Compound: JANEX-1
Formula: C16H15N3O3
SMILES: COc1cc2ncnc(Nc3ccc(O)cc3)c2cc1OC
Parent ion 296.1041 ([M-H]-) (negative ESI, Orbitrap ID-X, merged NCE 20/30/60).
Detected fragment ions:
173.0229, 9% / 192.0564, 5% / 210.0669, 8% / 211.0508, 8% / 220.0512, 13% C13H6N3O- / 237.0538, 7% /
238.0616, 25% C13H8N3O2- / 265.0485, 13% C14H7N3O3- / 266.0561, 52% C14H8N3O3- / 280.0720, 4% C15H10N3O3- / 281.0796, 76% C15H11N3O3- / 296.1029, 100% C16H14N3O3-
